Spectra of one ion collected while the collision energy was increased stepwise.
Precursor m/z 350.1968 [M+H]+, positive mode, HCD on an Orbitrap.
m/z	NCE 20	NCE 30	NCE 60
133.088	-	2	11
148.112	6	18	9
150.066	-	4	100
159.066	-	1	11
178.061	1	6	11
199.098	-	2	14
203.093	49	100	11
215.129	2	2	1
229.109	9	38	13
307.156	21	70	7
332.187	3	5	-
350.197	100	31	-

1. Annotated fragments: 307.156 C18H19N4O+, 229.109 C12H13N4O+, 203.093 C10H11N4O+, 199.098 C11H11N4+, 159.066 C8H7N4+, 148.112 C10H14N+, 133.088 C9H11N+
2. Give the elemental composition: C20H23N5O
3. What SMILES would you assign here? C1CN(C(=O)c2cc(C)n3nccc3n2)CCN1c1cc(C)ccc1C
4. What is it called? 1-(2,5-DIMETHYLPHENYL)-4-{7-METHYLPYRAZOLO[1,5-A]PYRIMIDINE-5-CARBONYL}PIPERAZINE
